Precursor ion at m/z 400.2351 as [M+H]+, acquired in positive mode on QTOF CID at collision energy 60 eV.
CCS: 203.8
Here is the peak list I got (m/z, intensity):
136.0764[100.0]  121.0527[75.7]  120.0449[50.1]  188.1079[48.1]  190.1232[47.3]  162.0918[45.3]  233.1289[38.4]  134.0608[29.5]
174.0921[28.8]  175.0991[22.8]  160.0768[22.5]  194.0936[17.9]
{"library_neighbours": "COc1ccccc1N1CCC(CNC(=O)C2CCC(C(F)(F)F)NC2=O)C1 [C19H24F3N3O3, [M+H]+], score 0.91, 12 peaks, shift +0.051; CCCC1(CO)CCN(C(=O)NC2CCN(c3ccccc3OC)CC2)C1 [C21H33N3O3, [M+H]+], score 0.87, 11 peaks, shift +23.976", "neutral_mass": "399.2270", "formula": "C21H29N5O3", "groups": "methoxy, aniline nitrogen, urea, benzene ring, pyrrolidine, pyrazole", "smiles": "COc1ccccc1N1CCC(CNC(=O)Nc2cnn(CC3CCCO3)c2)C1"}
